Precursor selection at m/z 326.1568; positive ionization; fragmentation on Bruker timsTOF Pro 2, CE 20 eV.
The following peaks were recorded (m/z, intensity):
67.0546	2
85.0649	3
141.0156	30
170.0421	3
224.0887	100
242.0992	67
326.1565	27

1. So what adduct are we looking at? [M+H]+
2. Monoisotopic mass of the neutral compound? 325.1489
3. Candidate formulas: C17H21F2NO3 (+1.8 ppm), C14H26Cl2FN3 (+2.3 ppm), C15H18F3N5 (-5.9 ppm), C15H21ClFN5 (+7.9 ppm); 32 CHNOPSFCl formulas within 10 ppm
4. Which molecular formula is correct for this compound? C17H21F2NO3
5. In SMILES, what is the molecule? O=C(c1cccc(F)c1F)N1CCC(OC2CCOCC2)CC1
